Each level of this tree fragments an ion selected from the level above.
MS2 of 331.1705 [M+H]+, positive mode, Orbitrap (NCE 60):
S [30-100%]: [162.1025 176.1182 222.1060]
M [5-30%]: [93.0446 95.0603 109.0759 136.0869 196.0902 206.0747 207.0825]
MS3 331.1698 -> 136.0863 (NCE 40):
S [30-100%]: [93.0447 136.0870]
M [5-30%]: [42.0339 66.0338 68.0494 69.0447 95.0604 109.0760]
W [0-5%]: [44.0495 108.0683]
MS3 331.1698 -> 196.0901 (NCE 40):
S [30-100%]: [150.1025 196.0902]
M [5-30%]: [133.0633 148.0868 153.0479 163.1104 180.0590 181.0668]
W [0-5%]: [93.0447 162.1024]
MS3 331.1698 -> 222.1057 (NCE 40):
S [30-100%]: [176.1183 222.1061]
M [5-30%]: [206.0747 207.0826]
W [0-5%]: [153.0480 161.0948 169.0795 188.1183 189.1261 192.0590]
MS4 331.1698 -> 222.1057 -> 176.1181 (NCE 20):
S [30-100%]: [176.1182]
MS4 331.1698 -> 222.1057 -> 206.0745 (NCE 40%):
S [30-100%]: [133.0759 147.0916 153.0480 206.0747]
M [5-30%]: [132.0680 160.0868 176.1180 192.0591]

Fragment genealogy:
C16H23N6S+ -(C9H13N3S)-> C7H10N3+
C16H23N6S+ -(C7H9N3)-> C9H14N3S+
C16H23N6S+ -(C5H7N3)-> C11H16N3S+ -(CH2S)-> C10H14N3+
C16H23N6S+ -(C5H7N3)-> C11H16N3S+ -(CH4)-> C10H12N3S+
FORMULA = C16H22N6S
SMILES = CCc1cc(N2CCN(c3ccnc(C)n3)CC2)nc(SC)n1
